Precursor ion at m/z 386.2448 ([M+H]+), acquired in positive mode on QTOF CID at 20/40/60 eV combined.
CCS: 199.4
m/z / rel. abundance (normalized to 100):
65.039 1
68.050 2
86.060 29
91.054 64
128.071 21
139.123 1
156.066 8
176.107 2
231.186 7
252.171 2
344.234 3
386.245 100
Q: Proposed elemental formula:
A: C22H31N3O3
Q: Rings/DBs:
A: 9
Q: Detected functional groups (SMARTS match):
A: amide; alcohol; tertiary amine; benzene ring; piperidine; pyrrolidine
Q: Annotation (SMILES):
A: c1ccc(CN2CCC3(CC2)CCN(C(=O)C2CC(O)CN2C(C)=O)C3)cc1
Q: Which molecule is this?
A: 1-[(2R,4S)-2-{8-benzyl-2,8-diazaspiro[4.5]decane-2-carbonyl}-4-hydroxypyrrolidin-1-yl]ethan-1-one
